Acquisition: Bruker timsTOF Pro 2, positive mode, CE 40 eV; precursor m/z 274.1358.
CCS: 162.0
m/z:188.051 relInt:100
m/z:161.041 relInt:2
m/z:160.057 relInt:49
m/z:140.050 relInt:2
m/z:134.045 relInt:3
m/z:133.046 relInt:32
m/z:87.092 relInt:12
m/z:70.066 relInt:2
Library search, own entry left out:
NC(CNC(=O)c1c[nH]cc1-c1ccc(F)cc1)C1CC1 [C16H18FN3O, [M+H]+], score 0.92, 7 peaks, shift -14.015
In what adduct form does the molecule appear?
[M+H]+
Formulas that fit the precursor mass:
C17H20ClN (+0.4 ppm), C12H17F2N3O2 (-1.3 ppm), C15H16FN3O (+2.9 ppm), C10H19N5O2S (+9.4 ppm), C12H20FN3OS (-9.5 ppm); 16 CHNOPSFCl formulas within 10 ppm
What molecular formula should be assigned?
C15H16FN3O
Annotated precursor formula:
C15H17FN3O+
Any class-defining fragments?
70.066 = pyrrolinium (proline/pyrrolidine immonium)
How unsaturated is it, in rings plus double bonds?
9
Predicted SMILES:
NC1CCN(C(=O)c2c[nH]cc2-c2ccc(F)cc2)C1
